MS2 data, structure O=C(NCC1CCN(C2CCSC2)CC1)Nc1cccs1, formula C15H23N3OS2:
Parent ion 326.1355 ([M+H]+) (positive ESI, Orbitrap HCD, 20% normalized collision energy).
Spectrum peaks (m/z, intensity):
326.136 100
227.122 35
87.026 6
201.142 3
